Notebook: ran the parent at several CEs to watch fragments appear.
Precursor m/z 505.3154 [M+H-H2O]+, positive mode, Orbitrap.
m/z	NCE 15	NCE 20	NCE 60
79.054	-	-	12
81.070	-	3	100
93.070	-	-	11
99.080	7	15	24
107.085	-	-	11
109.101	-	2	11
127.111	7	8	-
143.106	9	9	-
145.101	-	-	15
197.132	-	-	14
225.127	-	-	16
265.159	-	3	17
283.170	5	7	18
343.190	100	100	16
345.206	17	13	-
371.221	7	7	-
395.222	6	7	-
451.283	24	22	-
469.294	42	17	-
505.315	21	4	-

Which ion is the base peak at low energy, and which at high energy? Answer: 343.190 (C21H27O4+) and 81.070 (C6H9+), respectively.
Question: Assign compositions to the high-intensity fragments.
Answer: 469.294 C29H41O5+; 451.283 C29H39O4+; 345.206 C21H29O4+; 343.190 C21H27O4+; 283.170 C19H23O2+; 265.159 C19H21O+; 225.127 C16H17O+; 197.132 C15H17+
Question: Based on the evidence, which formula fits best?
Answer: C29H46O8
Question: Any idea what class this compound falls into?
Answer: Lipids and lipid-like molecules > Steroids and steroid derivatives
Question: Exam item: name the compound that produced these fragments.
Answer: 2-O-Acetyl-20-hydroxyecdysone
Question: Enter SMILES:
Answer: CC(=O)OC1CC2(C)C(CC1O)C(=O)C=C1C2CCC2(C)C(C(C)(O)C(O)CCC(C)(C)O)CCC12O
Question: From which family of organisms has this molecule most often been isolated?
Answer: Asteraceae
